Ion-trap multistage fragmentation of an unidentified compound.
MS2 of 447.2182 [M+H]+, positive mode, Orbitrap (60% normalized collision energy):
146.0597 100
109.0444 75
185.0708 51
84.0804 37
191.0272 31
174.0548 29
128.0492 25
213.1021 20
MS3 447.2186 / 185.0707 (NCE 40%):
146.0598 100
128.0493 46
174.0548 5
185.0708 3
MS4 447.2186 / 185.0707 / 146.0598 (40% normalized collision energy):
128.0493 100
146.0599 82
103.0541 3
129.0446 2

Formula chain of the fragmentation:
C26H28FN4O2+, minus C15H19FN2O gives C11H9N2O+, minus C2HN gives C9H8NO+
1. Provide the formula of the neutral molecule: C26H27FN4O2
2. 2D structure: O=C(c1nccc2ccccc12)N1CCCN(C2CCN(Cc3ccc(F)cc3)C2=O)CC1
3. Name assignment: 1-[(4-FLUOROPHENYL)METHYL]-3-[4-(ISOQUINOLINE-1-CARBONYL)-1,4-DIAZEPAN-1-YL]PYRROLIDIN-2-ONE
